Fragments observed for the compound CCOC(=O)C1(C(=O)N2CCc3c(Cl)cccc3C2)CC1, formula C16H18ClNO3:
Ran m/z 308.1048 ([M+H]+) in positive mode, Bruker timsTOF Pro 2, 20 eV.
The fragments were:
dominant [30-100%]: m/z 141.055 [C7H9O3+] / 262.064 [C14H13ClNO2+]
intermediate [5-30%]: m/z 97.029 [C5H5O2+] / 113.024 [C5H5O3+] / 308.106 [C16H19ClNO3+]
minor [0-5%]: m/z 95.013 [C5H3O2+] / 166.042 [C9H9ClN+] / 194.037 [C10H9ClNO+]
